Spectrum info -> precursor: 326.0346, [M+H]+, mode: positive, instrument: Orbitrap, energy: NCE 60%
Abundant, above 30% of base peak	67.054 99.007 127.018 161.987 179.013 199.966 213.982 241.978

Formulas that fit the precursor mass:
C7H12F4N3O3PS (0.0 ppm), C15H13Cl2NO3 (+0.2 ppm), C9H10F3N5OS2 (-1.7 ppm), C8H13Cl2N7OS (-1.9 ppm), C9H14Cl2N5O2P (+3.4 ppm); 42 CHNOPSFCl formulas within 5 ppm
Elemental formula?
C15H13Cl2NO3
Fragment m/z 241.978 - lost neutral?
C5H8O
Structure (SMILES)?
O=C(O)C1C2C=CC(C2)C1C(=O)Nc1ccc(Cl)c(Cl)c1
